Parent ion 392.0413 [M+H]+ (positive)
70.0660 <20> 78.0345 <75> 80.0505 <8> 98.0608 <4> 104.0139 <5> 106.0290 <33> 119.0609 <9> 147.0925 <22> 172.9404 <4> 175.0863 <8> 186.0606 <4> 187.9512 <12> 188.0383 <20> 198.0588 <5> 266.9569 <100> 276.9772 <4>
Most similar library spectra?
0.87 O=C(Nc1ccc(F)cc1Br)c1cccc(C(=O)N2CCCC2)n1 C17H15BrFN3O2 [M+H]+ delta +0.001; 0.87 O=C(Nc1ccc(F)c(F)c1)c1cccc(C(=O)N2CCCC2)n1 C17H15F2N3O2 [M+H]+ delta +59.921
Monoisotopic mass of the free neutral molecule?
391.0332
Molecular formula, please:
C17H15BrFN3O2
Are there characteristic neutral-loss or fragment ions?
70.0660 = pyrrolinium (proline/pyrrolidine immonium)
Enter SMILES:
O=C(Nc1ccc(Br)c(F)c1)c1cccc(C(=O)N2CCCC2)n1
Which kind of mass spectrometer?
Bruker timsTOF Pro 2
Collision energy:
60 eV
CCS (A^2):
188.7
